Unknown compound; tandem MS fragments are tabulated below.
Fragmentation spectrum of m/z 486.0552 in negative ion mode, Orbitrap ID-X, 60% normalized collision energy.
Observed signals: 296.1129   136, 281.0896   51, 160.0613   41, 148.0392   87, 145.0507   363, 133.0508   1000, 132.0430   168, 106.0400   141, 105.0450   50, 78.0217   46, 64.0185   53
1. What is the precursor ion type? [M-H]-
2. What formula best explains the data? C22H19Cl2N5O2S
3. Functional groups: amide, methoxy, thioether, benzene ring, aryl chloride
4. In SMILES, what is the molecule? N(CCc1nnc2ccc(SCc3ccc(Cl)cc3Cl)nn12)C(=O)c1ccc(OC)cc1
